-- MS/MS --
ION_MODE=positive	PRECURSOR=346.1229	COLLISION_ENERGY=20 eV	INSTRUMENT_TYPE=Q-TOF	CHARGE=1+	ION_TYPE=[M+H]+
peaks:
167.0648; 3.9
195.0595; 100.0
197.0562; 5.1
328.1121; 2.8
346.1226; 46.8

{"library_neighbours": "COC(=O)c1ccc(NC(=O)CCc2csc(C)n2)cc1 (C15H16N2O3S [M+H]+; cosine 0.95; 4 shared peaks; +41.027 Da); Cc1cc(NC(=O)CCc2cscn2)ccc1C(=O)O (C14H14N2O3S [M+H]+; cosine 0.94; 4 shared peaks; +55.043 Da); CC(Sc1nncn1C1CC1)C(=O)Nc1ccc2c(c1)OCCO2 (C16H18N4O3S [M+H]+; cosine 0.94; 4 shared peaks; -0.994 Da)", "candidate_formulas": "C17H19N3O3S (+2.6 ppm), C17H22ClF2NS (+7.7 ppm), C12H24ClNO8 (-9.9 ppm); 73 CHNOPSFCl formulas within 10 ppm", "formula": "C17H19N3O3S", "smiles": "CC(Sc1nccn1C1CC1)C(=O)Nc1ccc2c(c1)OCCO2"}
